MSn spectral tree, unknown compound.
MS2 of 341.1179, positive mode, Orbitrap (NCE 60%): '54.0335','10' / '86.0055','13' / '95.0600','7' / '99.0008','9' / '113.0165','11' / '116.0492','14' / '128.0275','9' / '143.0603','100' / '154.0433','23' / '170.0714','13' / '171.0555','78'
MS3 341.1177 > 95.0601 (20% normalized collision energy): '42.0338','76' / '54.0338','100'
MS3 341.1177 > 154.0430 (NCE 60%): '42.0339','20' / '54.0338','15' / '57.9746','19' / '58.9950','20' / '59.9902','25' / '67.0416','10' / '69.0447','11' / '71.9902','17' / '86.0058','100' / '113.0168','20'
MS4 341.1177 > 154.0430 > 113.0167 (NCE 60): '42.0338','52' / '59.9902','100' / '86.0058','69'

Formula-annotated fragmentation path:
C16H17N6OS+ -(C10H9N3O)-> C6H8N3S+ -(C2H3N)-> C4H5N2S+
1. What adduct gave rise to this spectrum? [M+H]+
2. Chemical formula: C16H16N6OS
3. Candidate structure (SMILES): Cc1nnc(N2CC(NC(=O)c3cccc(-n4cccn4)c3)C2)s1
